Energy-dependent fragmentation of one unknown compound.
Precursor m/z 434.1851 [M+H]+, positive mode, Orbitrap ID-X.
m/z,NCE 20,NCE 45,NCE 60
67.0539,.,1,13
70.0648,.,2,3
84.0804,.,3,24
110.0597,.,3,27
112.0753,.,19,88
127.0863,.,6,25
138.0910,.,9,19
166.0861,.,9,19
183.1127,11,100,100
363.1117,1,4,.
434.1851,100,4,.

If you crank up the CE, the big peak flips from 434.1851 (C20H28N5O4S+) to 183.1127 (C9H15N2O2+).
- What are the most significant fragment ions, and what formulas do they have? 183.1127 C9H15N2O2+, 166.0861 C9H12NO2+, 138.0910 C8H12NO+, 127.0863 C6H11N2O+, 112.0753 C6H10NO+, 110.0597 C6H8NO+, 84.0804 C5H10N+, 67.0539 C5H7+
- Which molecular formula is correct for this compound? C20H27N5O4S
- Structural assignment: NC(=O)C1CCN(C(=O)CCn2cnc3cc(S(=O)(=O)N4CCCC4)ccc32)CC1
- Give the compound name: 1-{3-[5-(PYRROLIDINE-1-SULFONYL)-1H-1,3-BENZODIAZOL-1-YL]PROPANOYL}PIPERIDINE-4-CARBOXAMIDE
